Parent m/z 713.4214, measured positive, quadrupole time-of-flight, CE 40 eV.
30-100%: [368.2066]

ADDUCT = [2M+Na]+
NEUTRAL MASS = 345.2165
FORMULA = C18H27N5O2
FRAGMENTS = 368.2066 C18H27N5NaO2+
